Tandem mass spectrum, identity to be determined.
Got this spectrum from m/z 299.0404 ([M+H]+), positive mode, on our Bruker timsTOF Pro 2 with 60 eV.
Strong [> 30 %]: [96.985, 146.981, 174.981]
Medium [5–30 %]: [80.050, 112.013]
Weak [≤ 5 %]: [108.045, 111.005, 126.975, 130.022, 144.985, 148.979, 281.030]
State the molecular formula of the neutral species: C13H9ClF2N2O2
Which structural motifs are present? amide, methoxy, benzene ring, pyridine, aryl fluoride, aryl chloride
Output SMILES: COc1ccncc1NC(=O)c1ccc(F)c(Cl)c1F
Name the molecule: 3-chloro-2,4-difluoro-N-(4-methoxypyridin-3-yl)benzamide
